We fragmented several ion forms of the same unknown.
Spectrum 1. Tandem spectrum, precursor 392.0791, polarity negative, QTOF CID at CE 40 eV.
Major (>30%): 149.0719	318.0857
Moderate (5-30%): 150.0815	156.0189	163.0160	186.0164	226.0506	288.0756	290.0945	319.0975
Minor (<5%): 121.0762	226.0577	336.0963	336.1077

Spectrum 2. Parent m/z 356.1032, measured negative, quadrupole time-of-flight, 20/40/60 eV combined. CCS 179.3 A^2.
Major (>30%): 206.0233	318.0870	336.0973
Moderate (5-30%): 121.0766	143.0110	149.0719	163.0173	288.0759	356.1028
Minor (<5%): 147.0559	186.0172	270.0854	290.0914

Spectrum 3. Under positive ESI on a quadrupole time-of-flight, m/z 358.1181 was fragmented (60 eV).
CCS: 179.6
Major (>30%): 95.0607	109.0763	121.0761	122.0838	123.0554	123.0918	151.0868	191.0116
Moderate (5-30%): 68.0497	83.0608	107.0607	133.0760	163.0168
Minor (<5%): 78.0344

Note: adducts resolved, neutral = 357.1097 from 392.0791 as [M+Cl]-, 357.1105 from 356.1032 as [M-H]-, 357.1108 from 358.1181 as [M+H]+.
1. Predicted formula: C16H15F4N3O2
2. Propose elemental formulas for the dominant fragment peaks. from the [M-H]- precursor, 336.0973 C16H13F3N3O2-; 288.0759 C15H9F3N3-; 206.0233 C8H4F4NO-; 149.0719 C8H9N2O-; 121.0766 C7H9N2-
3. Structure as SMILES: c1(C)c[nH]c(C2(NC(=O)c3cccc(C(F)(F)F)c3F)CCOC2)n1
4. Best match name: 2-fluoro-N-[3-(4-methyl-1H-imidazol-2-yl)oxolan-3-yl]-3-(trifluoromethyl)benzamide
